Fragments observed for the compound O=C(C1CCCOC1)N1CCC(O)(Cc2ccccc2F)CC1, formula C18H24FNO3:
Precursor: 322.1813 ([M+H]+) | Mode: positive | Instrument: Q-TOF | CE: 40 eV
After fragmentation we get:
85.066 256; 109.046 136
113.060 179; 123.061 39
135.061 40; 142.087 31
147.062 63; 148.057 23
150.072 366; 163.093 123
175.092 58; 190.104 21
192.119 1000; 204.120 27
304.172 41
